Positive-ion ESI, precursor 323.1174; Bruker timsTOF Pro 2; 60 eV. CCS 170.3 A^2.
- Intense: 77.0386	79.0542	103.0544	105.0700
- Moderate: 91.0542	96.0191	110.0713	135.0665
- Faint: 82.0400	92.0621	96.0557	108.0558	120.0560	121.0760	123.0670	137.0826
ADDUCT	[M+H]+
FORMULA	C14H18N4O3S
SMILES	Cc1ccc(S(=O)(=O)NC2CCOC2c2ncn[nH]2)c(C)c1
